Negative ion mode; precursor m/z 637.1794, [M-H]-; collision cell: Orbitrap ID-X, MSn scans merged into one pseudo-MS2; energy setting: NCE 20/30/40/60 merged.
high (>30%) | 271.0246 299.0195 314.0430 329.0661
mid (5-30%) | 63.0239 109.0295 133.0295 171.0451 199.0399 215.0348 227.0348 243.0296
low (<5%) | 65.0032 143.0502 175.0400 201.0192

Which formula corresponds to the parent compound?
C29H34O16
Does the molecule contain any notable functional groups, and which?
phenol, alcohol, methoxy, glycoside, benzene ring
What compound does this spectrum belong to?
Ombuoside
Structure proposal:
COc1cc(O)c2c(=O)c(OC3OC(COC4OC(C)C(O)C(O)C4O)C(O)C(O)C3O)c(-c3ccc(OC)c(O)c3)oc2c1
Most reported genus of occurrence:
Gynostemma
